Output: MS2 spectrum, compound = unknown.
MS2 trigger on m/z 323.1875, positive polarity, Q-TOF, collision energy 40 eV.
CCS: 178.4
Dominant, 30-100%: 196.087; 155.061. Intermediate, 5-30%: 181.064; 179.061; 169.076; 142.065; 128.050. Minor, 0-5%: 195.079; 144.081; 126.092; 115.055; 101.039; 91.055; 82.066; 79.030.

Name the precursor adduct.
[M+H]+
State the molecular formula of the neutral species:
C19H22N4O
Propose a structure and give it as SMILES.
Cc1nn(-c2ccccc2)c(CN2CCC3CCC(O)C32)c1C#N
